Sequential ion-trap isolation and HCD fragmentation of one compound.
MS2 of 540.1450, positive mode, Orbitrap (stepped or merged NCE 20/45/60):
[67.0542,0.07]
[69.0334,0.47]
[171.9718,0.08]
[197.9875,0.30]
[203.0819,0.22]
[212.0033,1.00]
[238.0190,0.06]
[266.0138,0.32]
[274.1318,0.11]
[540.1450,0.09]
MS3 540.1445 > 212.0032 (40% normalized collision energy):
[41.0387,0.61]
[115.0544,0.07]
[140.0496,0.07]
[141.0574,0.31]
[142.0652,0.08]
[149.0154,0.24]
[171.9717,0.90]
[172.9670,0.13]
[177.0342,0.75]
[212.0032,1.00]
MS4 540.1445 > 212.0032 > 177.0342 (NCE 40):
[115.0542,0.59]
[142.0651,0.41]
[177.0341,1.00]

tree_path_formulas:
C28H28Cl2N3O4+ -(C18H20N2O4)-> C10H8Cl2N+ -(Cl)-> C10H8ClN+
- Ionization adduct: [M+H]+
- So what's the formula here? C28H27Cl2N3O4
- Output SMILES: Cn1cc(C(=O)O)c2ccc(N3CCC(OCc4c(-c5c(Cl)cccc5Cl)noc4C4CC4)CC3)cc21
